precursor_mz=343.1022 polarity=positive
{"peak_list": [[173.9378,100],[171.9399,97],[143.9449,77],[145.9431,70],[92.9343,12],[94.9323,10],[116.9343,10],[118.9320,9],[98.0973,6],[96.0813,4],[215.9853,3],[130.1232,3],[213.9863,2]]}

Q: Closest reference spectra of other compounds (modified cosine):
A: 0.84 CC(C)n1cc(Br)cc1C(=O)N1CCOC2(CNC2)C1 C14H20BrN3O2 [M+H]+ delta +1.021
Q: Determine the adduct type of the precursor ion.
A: [M+H]+
Q: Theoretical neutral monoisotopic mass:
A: 342.0943
Q: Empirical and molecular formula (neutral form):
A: C15H23BrN2O2
Q: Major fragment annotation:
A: 171.9399 C5H3BrNO+; 143.9449 C4H3BrN+; 98.0973 C6H12N+
Q: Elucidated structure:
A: O=C(c1cc(Br)cn1C(C)C)N1CCCC(COC)C1
Q: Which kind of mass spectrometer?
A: Bruker timsTOF Pro 2
Q: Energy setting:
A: 60 eV
Q: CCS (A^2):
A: 170.9
